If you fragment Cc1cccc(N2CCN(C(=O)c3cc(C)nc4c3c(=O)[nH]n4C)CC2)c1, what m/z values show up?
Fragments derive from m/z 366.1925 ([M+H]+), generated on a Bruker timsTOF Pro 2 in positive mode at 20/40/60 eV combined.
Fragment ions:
105.0451 53
106.0529 83
107.0606 132
134.0717 163 C7H8N3+
134.0964 50 C9H12N+
162.0666 383 C8H8N3O+
189.0777 242 C9H9N4O+
190.0612 344 C9H8N3O2+
233.1035 247 C11H13N4O2+
259.1188 102 C13H15N4O2+
323.1502 54 C18H19N4O2+
366.1933 999 C20H24N5O2+
Ion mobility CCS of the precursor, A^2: 189.4
